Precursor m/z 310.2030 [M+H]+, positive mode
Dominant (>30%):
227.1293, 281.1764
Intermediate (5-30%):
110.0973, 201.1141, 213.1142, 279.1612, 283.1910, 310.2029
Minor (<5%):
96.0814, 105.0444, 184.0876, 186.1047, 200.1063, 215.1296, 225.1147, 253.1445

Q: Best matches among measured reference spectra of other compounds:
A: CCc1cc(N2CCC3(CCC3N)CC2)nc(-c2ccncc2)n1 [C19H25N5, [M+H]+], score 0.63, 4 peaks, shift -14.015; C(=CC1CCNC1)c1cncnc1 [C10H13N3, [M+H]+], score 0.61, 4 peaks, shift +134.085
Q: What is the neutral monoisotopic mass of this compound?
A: 309.1953
Q: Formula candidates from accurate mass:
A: C18H23N5 (+1.2 ppm), C14H29ClFN3O (-8.4 ppm), C15H27N5S (-9.7 ppm); 16 CHNOPSFCl formulas within 10 ppm
Q: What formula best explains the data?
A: C18H23N5
Q: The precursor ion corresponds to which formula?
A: C18H24N5+
Q: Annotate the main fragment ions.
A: 283.1910 C17H23N4+; 281.1764 C17H21N4+; 279.1612 C17H19N4+; 227.1293 C13H15N4+; 215.1296 C12H15N4+; 213.1142 C12H13N4+; 201.1141 C11H13N4+; 110.0973 C7H12N+
Q: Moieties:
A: secondary amine; pyridine; piperidine; pyrimidine
Q: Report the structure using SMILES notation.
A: CCc1cc(N2CCCC3(CNC3)C2)nc(-c2ccncc2)n1
Q: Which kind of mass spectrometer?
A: Bruker timsTOF Pro 2
Q: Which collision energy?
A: 40 eV
Q: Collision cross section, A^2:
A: 181.9
